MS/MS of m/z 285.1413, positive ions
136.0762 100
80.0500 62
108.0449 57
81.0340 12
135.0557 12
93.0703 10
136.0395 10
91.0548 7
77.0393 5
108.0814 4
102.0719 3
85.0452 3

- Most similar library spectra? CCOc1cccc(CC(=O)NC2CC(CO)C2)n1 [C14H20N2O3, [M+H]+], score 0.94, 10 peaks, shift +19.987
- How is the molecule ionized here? [M+H]+
- Molecular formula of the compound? C14H18F2N2O2
- Which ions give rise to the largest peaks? 136.0762 C8H10NO+, 135.0557 C7H7N2O+, 108.0449 C6H6NO+, 81.0340 C5H5O+, 80.0500 C5H6N+
- How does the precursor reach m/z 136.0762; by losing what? C6H9F2NO
- RDBE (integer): 6
- In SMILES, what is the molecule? c1ccc(OCC)nc1CC(=O)NC1CCCC1(F)F
- MS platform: Bruker timsTOF Pro 2
- Energy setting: 40 eV
- CCS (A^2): 166.8
